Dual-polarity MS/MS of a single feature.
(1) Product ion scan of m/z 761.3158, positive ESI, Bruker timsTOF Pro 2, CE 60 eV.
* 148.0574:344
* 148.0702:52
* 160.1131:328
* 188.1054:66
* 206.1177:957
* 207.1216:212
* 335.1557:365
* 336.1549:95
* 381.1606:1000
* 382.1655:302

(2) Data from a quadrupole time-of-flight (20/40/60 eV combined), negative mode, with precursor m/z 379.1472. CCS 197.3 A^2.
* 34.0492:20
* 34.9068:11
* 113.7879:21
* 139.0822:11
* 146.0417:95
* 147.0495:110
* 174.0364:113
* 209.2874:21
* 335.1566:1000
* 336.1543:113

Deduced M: 380.1543 from 761.3158 as [2M+H]+; 380.1545 from 379.1472 as [M-H]-.
formula	C22H21FN2O3
fragments	from the [2M+H]+ precursor, 381.1606 C22H22FN2O3+, 335.1557 C21H20FN2O+, 206.1177 C12H16NO2+, 188.1054 C12H14NO+
smiles	C1CC(C(=O)O)(c2ccccc2)CCN1C(=O)Cc1c[nH]c2ccc(F)cc12
